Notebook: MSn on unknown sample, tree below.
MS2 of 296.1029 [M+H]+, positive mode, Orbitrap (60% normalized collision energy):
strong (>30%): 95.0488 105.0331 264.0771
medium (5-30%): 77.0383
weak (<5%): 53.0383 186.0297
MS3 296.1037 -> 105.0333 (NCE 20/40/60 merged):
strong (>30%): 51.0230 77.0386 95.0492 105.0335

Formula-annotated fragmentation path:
C16H14N3O3+ -(C9H9N3O2)-> C7H5O+
FORMULA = C16H13N3O3
CLASS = Benzene and substituted derivatives / Benzophenones
SMILES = COC(=O)Nc1nc2ccc(C(=O)c3ccccc3)cc2[nH]1
NAME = mebendazole
